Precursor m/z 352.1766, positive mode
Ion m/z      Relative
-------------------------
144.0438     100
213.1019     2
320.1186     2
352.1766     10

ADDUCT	[M+H]+
NEUTRAL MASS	351.1695
FORMULA	C19H21N5O2
SMILES	CN(C)c1cncc(OC2CCN(C(=O)c3ccc4[nH]ccc4c3)C2)n1
INSTRUMENT	Orbitrap ID-X
COLLISION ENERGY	NCE 20%
